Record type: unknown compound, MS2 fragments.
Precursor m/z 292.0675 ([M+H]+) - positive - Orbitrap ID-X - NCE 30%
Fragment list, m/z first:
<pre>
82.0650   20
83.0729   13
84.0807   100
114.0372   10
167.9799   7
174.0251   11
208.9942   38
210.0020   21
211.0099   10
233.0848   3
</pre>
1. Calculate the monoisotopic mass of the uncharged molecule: 291.0597
2. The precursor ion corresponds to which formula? C14H15ClN3S+
3. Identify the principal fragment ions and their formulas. 210.0020 C9H7ClN2S+; 208.9942 C9H6ClN2S+; 84.0807 C5H10N+; 83.0729 C5H9N+; 82.0650 C5H8N+
4. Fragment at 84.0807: C5H10N+
5. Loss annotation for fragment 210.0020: C5H8N
6. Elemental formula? C14H14ClN3S
7. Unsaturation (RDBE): 9
8. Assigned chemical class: Organoheterocyclic compounds > Azoles > Thiazoles
9. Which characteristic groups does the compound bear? aniline nitrogen; benzene ring; thiazole; aryl chloride
10. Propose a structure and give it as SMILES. Clc1ccc(-c2csc(NN=C3CCCC3)n2)cc1
11. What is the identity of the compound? CPTH2
